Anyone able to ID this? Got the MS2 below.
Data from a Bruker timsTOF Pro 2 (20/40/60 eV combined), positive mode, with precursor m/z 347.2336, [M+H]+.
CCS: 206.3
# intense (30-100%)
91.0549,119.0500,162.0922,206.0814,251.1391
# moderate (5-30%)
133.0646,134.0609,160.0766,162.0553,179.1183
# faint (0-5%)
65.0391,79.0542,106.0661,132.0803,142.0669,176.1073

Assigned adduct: [M+H]+. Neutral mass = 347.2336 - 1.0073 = 346.2263 Da.
Of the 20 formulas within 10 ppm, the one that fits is C20H30N2O3 (+2.0 ppm, RDBE 7).
Annotated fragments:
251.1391 C13H19N2O3+, loss of C7H12
206.0814 C11H12NO3+, loss of C9H19N
179.1183 C10H15N2O+, loss of C10H16O2
162.0922 C10H12NO+, loss of C10H19NO2
162.0553 C9H8NO2+, loss of C11H23NO
160.0766 C10H10NO+, loss of C10H21NO2
134.0609 C8H8NO+, loss of C12H23NO2
119.0500 C8H7O+, loss of C12H24N2O2
91.0549 C7H7+, loss of C13H24N2O3; benzyl/tropylium
Which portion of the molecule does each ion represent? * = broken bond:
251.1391 *OC(C)C(=O)NCc1cccc(C(=O)N(C)C)c1
206.0814 *OC(C)C(=O)NCc1cccc(C(*)=O)c1
179.1183 *NCc1cccc(C(=O)N(C)C)c1
162.0922 *Cc1cccc(C(=O)N(C)C)c1
Result: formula C20H30N2O3, SMILES O(C1CCCCCC1)C(C)C(=O)NCc1cccc(C(=O)N(C)C)c1
